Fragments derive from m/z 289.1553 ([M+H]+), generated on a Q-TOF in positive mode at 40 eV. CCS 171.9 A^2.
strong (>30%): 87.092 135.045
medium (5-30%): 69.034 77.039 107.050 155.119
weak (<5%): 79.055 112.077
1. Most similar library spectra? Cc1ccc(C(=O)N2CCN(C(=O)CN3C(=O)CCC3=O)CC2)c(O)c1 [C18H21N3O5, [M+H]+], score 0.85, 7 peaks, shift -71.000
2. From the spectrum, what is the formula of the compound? C16H20N2O3
3. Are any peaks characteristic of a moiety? 77.039 = phenyl
4. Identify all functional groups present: amide; phenol; benzene ring; piperazine
5. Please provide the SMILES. c1cc(C)cc(C(=O)N2CCN(C(=O)C3CC3)CC2)c1O
6. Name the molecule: 2-(4-cyclopropanecarbonylpiperazine-1-carbonyl)-4-methylphenol
